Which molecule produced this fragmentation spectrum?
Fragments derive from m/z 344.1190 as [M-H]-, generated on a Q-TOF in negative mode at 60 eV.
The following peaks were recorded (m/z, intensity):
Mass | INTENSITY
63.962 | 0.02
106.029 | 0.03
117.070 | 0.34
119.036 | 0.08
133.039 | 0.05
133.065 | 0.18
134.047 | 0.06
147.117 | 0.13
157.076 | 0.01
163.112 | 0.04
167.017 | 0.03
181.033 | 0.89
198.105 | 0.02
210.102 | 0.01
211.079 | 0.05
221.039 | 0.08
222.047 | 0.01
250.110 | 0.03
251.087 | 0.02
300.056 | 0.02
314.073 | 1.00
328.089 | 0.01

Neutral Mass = 345.1259
Fragments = 314.073 C14H12N5O2S-, 211.079 C11H15O2S-, 181.033 C9H9O2S-, 147.117 C11H15-, 134.047 C5H4N5-, 119.036 C5H3N4-, 117.070 C9H9-
Formula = C16H19N5O2S
Smiles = CCC(C)(C)c1ccc(S(=O)(=O)Nc2nc3cnccn3n2)cc1
